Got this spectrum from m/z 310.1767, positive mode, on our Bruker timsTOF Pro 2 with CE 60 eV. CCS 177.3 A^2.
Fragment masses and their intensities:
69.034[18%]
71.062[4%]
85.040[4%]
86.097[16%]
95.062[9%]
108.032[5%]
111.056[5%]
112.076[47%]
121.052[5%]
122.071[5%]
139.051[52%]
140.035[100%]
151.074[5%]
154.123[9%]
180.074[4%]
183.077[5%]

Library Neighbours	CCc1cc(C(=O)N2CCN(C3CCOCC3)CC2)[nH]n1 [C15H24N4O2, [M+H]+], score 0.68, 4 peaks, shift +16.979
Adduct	[M+H]+
Formula	C15H23N3O4
Fragments	140.035 C6H6NO3+, 139.051 C6H7N2O2+, 112.076 C6H10NO+, 86.097 C5H12N+, 69.034 C4H5O+
Rdbe	6
Smiles	CCCN1CCN(C(=O)c2cc(COC)on2)C(C)(C)C1=O
